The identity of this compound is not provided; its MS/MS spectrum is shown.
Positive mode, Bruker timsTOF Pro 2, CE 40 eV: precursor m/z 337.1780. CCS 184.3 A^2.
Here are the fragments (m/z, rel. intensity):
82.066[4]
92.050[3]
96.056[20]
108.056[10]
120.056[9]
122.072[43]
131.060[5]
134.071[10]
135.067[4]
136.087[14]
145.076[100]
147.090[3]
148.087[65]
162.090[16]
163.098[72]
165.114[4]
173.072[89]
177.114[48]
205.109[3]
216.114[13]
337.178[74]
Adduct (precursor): [M+H]+
Neutral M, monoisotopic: 336.1699
Formula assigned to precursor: C18H21N6O+
Annotate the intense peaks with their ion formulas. 177.114 C9H13N4+, 173.072 C10H9N2O+, 163.098 C8H11N4+, 148.087 C8H10N3+, 145.076 C9H9N2+, 136.087 C7H10N3+, 122.072 C6H8N3+, 96.056 C4H6N3+
Ion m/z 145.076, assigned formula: C9H9N2+
Neutral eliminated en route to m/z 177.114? C9H8N2O
What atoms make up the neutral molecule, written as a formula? C18H20N6O
In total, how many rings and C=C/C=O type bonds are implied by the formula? 12
Anyone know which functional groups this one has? amide, aniline nitrogen, benzene ring, piperazine, imidazole, pyrimidine
Proposed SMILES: Cc1nc2ccccc2n1CC(=O)N1CCN(c2ncccn2)CC1
Can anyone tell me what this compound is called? 2-(2-methyl-1H-1,3-benzodiazol-1-yl)-1-[4-(pyrimidin-2-yl)piperazin-1-yl]ethan-1-one
